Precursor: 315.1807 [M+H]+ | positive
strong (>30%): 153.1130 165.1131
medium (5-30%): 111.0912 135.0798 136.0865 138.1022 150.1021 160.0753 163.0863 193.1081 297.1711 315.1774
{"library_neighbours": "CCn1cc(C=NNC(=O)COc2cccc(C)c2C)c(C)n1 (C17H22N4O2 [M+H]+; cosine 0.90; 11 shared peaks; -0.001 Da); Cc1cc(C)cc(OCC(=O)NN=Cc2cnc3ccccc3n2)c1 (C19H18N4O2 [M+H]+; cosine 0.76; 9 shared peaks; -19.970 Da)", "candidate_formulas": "C14H26ClF3N2 (-0.8 ppm), C17H22N4O2 (-2.7 ppm), C11H27ClN4O4 (+4.3 ppm); 16 CHNOPSFCl formulas within 5 ppm", "formula": "C17H22N4O2", "fragments": "193.1081 C9H13N4O+, 165.1131 C8H13N4+, 153.1130 C7H13N4+", "smiles": "CCn1ncc(C=NNC(=O)COc2cc(C)cc(C)c2)c1C", "instrument": "Orbitrap ID-X", "collision_energy": "NCE 30%"}
